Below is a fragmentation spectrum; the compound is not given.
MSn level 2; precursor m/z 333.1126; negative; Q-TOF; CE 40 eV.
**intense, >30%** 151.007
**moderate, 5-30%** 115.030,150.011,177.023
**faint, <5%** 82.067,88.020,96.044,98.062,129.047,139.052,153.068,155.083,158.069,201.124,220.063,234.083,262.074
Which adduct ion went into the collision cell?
[M-H]-
Precursor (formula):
C16H18ClN4O2-
Assign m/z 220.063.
C11H11ClN3-
MolecularFormula:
C16H19ClN4O2
Functional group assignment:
amide, tertiary amine, aniline nitrogen, nitrile, benzene ring, piperazine, aryl chloride
Deduced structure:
N#Cc1ccc(N2CCN(C3(C(N)=O)CCOC3)CC2)cc1Cl
